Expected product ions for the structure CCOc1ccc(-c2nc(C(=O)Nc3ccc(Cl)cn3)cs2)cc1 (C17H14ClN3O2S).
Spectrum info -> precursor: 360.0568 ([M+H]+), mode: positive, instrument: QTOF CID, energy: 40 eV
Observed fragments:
342.0458 5% (C17H13ClN3OS+), 232.0433 100% (C12H10NO2S+), 204.0484 45% (C11H10NOS+), 204.0122 5% (C10H6NO2S+), 176.0170 16% (C9H6NOS+), 160.0764 48%, 153.0375 10%, 147.0680 5%, 132.0448 34%, 119.0372 5%, 111.9954 7% (C5H3ClN+)
Collision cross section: 188.8
